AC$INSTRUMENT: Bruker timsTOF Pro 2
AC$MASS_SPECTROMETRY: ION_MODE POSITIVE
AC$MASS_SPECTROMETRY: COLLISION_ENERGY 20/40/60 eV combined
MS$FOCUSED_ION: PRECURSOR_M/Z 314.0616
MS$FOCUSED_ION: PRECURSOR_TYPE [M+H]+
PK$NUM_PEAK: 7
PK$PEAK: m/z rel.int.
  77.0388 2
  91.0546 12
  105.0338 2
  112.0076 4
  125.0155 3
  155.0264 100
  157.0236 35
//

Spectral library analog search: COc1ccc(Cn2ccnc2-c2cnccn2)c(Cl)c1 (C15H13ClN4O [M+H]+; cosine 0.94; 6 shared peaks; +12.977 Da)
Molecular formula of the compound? C14H16ClNO3S
Which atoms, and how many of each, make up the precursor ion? C14H17ClNO3S+
Molecular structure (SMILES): COc1ccc(CS(=O)Cc2nc(C)c(C)o2)c(Cl)c1
